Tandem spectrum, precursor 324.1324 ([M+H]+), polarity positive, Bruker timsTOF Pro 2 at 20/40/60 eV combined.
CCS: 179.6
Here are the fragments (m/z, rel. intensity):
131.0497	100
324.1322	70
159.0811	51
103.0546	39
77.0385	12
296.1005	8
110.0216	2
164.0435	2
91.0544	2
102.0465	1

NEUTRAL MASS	323.1245
CANDIDATE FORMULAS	C18H20ClF2N (-0.3 ppm), C16H16F3N3O (+1.8 ppm), C11H19F2N5O2S (+7.3 ppm), C11H23ClN5O2P (-8.2 ppm), C15H24Cl2FNO (+10.0 ppm); 42 CHNOPSFCl formulas within 10 ppm
FORMULA	C16H16F3N3O
FRAGMENTS	296.1005 C14H13F3N3O+; 159.0811 C11H11O+; 131.0497 C9H7O+; 103.0546 C8H7+; 77.0385 C6H5+
NEUTRAL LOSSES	C2H4 (ethylene) to 296.1005
SMILES	O=C(Nc1cnn(CC(F)(F)F)c1)c1ccc(C2CCC2)cc1
NAME	4-cyclobutyl-N-[1-(2,2,2-trifluoroethyl)-1H-pyrazol-4-yl]benzamide
